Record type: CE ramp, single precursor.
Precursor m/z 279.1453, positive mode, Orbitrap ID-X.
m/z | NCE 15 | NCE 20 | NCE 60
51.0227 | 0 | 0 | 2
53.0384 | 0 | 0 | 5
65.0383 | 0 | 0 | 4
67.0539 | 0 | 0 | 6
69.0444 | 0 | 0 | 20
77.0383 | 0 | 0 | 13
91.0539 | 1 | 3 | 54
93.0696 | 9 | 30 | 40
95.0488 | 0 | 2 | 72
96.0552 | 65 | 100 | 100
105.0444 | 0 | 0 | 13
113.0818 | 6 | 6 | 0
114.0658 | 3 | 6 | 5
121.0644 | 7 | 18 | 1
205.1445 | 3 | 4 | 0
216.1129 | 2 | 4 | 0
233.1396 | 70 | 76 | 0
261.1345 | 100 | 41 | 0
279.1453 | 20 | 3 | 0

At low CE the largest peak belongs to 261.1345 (C13H17N4O2+); by high CE, 96.0552 (C4H6N3+) is largest.
ADDUCT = [M+H]+
FRAGMENTS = 261.1345 C13H17N4O2+; 233.1396 C12H17N4O+; 121.0644 C8H9O+; 96.0552 C4H6N3+; 95.0488 C6H7O+; 93.0696 C7H9+; 91.0539 C7H7+; 77.0383 C6H5+
FORMULA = C13H18N4O3
SMILES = Cn1ncc(CNC(=O)C2(C(=O)O)CC3(CCC3)C2)n1
